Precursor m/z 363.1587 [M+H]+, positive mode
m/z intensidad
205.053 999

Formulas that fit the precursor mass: C18H23ClN4O2 (+1.3 ppm), C16H28ClN2O3P (-3.3 ppm), C11H28ClFN6S2 (+6.8 ppm), C11H22N8O4S (+8.1 ppm); 87 CHNOPSFCl formulas within 10 ppm. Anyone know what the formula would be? C18H23ClN4O2. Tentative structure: Cn1ccc(C(NC(=O)NC2CCCCC2O)c2ccc(Cl)cc2)n1. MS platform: Bruker timsTOF Pro 2. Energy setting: 20 eV. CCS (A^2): 271.9.
